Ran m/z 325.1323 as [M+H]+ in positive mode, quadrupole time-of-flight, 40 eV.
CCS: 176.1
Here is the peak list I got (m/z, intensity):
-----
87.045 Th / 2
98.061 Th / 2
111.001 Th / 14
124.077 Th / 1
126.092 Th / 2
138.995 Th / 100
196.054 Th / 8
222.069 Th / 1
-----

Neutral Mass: 324.1241
Fragments: 196.054 C10H11ClNO+; 138.995 C7H4ClO+; 111.001 C6H4Cl+
Formula: C16H21ClN2O3
Smiles: C(=O)(O)CCCN1CCCN(C(=O)c2ccc(Cl)cc2)CC1
